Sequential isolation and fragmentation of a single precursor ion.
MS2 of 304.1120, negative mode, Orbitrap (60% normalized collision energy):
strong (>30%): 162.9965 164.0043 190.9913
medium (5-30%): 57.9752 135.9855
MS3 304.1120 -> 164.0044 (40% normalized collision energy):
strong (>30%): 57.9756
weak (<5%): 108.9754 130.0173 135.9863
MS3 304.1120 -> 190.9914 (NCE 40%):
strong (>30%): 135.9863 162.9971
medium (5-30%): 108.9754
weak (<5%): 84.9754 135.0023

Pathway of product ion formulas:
C15H18N3O2S- -(C8H14NO)-> C7H4N2OS-
C15H18N3O2S- -(C7H15N)-> C8H3N2O2S-
Adduct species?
[M-H]-
So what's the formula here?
C15H19N3O2S
Canonical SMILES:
COc1ccc2nc(NC(=O)CC3CCNCC3)sc2c1
